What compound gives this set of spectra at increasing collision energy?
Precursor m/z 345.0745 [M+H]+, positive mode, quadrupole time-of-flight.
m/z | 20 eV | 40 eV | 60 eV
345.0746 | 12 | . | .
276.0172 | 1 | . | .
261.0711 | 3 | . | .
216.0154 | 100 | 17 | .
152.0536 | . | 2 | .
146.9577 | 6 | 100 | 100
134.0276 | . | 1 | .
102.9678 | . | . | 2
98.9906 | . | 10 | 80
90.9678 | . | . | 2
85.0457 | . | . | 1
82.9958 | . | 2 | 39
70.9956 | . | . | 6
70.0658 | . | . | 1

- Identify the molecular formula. C14H17FN2O3S2
- Elucidated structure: O=C(C1CCCN1S(=O)(=O)c1cccs1)N1CCC=C(F)C1
